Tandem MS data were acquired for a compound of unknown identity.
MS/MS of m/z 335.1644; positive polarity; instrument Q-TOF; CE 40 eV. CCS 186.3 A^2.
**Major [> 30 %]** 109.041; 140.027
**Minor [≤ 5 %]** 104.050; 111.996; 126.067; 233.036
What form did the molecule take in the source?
[M+H]+
Assigned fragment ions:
140.027 C7H7ClN+
Note: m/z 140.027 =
C7H7ClN+
Name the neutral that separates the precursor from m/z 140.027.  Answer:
C10H17N3O
Top-ranked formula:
C17H23ClN4O
RDBE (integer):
8
What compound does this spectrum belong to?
N-[(1S)-1-(5-chloropyridin-2-yl)ethyl]-3-methyl-1-(pentan-3-yl)-1H-pyrazole-5-carboxamide
Proposed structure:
CCC(CC)n1nc(C)cc1C(=O)NC(C)c1ccc(Cl)cn1
